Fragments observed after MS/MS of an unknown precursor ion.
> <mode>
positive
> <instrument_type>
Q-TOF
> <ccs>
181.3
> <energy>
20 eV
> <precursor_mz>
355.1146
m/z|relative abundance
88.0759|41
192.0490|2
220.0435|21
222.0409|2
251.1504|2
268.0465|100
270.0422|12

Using [M+H]+, the arithmetic 355.1146 - 1.0073 gives 354.1073 Da for M.
Taking C16H22N2O3S2 from the 104 candidates at 10 ppm (+0.4 ppm error, RDBE 7).
Top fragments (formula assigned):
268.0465 C12H14NO2S2+, loss of morpholine (C4H9NO)
220.0435 C11H10NO2S+, loss of C5H13NOS
88.0759 C4H10NO+, loss of C12H13NO2S2
Taken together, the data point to 2-(methylsulfanyl)-N-[3-(morpholine-4-carbonyl)-4,5,6,7-tetrahydro-1-benzothiophen-2-yl]acetamide (C16H22N2O3S2; C1CCCc2sc(NC(=O)CSC)c(C(=O)N3CCOCC3)c21).
